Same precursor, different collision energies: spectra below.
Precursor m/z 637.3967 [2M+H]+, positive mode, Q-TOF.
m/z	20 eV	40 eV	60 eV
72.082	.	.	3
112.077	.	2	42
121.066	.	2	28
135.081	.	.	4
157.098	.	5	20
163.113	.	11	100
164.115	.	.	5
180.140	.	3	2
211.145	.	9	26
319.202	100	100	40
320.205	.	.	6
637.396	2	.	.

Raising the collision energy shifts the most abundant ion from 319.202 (C18H27N2O3+) to 163.113 (C11H15O+).
fragments	319.202 C18H27N2O3+; 211.145 C11H19N2O2+; 163.113 C11H15O+; 157.098 C7H13N2O2+; 121.066 C8H9O+; 112.077 C6H10NO+
formula	C18H26N2O3
smiles	COc1ccc(C(C)(C)CNC(=O)C2CCCCC(=O)N2)cc1
